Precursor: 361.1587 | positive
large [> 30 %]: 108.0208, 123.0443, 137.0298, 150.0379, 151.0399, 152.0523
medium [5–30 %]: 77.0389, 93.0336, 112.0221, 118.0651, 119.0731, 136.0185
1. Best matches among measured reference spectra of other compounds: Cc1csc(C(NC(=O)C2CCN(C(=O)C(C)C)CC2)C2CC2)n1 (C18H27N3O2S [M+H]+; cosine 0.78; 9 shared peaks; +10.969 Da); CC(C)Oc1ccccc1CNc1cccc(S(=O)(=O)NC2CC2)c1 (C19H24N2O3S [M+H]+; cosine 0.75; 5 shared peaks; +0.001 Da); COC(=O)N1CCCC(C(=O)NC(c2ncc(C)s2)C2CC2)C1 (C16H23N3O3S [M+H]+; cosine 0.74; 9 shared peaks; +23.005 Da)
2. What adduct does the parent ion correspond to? [M+H]+
3. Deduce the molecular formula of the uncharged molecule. C19H24N2O3S
4. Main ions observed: 152.0523 C8H10NS+; 151.0399 C8H7O3+; 150.0379 C8H8NS+; 137.0298 C7H7NS+; 123.0443 C7H7O2+; 112.0221 C5H6NS+; 93.0336 C6H5O+; 77.0389 C6H5+
5. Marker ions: 77.0389 = phenyl
6. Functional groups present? amide; methoxy; benzene ring; thiazole
7. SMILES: COc1cc(C(=O)NC(c2nc(C)cs2)C2CC2)ccc1OC(C)C
8. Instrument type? Bruker timsTOF Pro 2
9. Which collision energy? 60 eV
10. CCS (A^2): 194.6
